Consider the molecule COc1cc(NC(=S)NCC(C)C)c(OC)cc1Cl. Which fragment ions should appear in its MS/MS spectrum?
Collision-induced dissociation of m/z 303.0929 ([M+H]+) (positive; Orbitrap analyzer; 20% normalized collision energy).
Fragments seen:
57.0697	11	C4H9+
59.9901	2	CH2NS+
74.0962	12	C4H12N+
116.0527	5	C5H10NS+
173.0238	6	C7H8ClNO2+
188.0471	100	C8H11ClNO2+
230.0036	2	C9H9ClNO2S+
303.0931	25	C13H20ClN2O2S+
